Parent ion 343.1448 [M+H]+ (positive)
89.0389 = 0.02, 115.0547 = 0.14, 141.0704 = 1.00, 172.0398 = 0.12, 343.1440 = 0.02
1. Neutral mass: 342.1368
2. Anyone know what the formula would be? C22H18N2O2
3. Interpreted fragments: 172.0398 C10H6NO2+, 141.0704 C11H9+
4. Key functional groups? amide, benzene ring
5. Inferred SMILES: c1ncoc1-c1ccc(C(=O)N(C)Cc2cccc3ccccc23)cc1
6. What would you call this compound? N-methyl-N-[(naphthalen-1-yl)methyl]-4-(1,3-oxazol-5-yl)benzamide
7. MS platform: Bruker timsTOF Pro 2
8. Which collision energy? stepped 20/40/60 eV
9. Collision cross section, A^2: 184.9
